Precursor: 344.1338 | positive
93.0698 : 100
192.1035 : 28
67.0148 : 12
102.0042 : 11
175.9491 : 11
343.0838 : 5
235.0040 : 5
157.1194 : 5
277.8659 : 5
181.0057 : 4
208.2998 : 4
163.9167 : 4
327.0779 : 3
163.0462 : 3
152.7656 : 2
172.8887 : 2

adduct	[M+H]+
formula	C14H16F3N5O2
fragments	192.1035 C11H14NO2+; 93.0698 C7H9+
smiles	Oc1cccc(C2CN(Cc3nnnn3CC(F)(F)F)CCO2)c1
instrument	Bruker timsTOF Pro 2
collision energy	20/40/60 eV combined
ccs	195.6
